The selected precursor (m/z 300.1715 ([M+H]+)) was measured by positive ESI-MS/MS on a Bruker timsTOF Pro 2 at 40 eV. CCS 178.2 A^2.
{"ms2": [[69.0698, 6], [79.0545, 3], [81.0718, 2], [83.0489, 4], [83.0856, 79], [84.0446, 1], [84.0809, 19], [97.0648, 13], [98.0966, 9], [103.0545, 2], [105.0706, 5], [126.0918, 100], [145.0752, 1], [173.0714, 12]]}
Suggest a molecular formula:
C17H21N3O2
SMILES:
CCc1ccc(-c2noc(C(=O)N3CCC(C)CC3)n2)cc1
Compound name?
1-[3-(4-ethylphenyl)-1,2,4-oxadiazole-5-carbonyl]-4-methylpiperidine
